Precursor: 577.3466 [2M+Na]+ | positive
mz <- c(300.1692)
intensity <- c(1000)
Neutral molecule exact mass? 277.1790
Top-ranked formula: C15H23N3O2
Major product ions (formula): 300.1692 C15H23N3NaO2+
Double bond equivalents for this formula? 6
Which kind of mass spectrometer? Bruker timsTOF Pro 2
Collision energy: 20 eV
Collision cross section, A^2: 242.9
